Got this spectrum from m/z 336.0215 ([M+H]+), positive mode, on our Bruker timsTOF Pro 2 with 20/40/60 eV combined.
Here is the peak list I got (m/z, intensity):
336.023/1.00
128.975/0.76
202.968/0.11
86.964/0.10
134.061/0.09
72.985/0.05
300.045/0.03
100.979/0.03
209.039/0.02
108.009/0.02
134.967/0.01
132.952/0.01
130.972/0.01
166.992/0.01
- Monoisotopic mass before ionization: 335.0131
- Precursor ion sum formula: C14H11ClN3O3S+
- Composition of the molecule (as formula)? C14H10ClN3O3S
- Functional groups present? amide, methoxy, benzene ring, furan, aryl chloride
- Predicted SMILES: n1c(-c2ccc(OC)cc2)nsc1NC(=O)c1ccoc1Cl
